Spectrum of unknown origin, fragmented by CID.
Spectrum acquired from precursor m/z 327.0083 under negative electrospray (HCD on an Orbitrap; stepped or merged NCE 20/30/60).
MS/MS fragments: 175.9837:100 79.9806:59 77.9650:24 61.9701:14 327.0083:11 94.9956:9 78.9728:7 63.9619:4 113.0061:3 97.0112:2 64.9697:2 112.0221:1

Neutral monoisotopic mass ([M-H]-): 327.0083 + 1.0073 = 328.0156 Da
The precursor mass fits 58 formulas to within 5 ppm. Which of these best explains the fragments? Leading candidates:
C7H9F5N2O5S +1.0 ppm, 100%
C13H10F2N2O2S2 +1.2 ppm, 100%
C8H14ClN4O4PS -1.9 ppm, 100%
C10H11F3N2O3S2 -2.3 ppm, 100%
C9H14Cl2N4O3S -2.4 ppm, 100%
Tie-break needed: C10H11F3N2O3S2 = C7H9F5N2O5S on fragment coverage. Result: C10H11F3N2O3S2 (-2.3 ppm, RDBE 5).
Assigned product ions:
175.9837 C5H6NO2S2-, loss of C5H4F3NO
94.9956 C5H3S-, loss of C5H7F3N2O3S
79.9806 H2NO2S-, loss of C10H8F3NOS
78.9728 HNO2S-, loss of C10H9F3NOS
77.9650 NO2S-, loss of C10H10F3NOS
63.9619 O2S-, loss of C10H10F3N2OS
61.9701 NOS-, loss of C10H10F3NO2S
Q: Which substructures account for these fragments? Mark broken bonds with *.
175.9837 *Cc1ccc(S(N)(=O)=O)s1
94.9956 *Cc1ccc(*)s1
79.9806 *S(N)(=O)=O
78.9728 *S(N)(=O)=O
Answer: C10H11F3N2O3S2, NS(=O)(=O)c1ccc(CC(=O)NC2(C(F)(F)F)CC2)s1
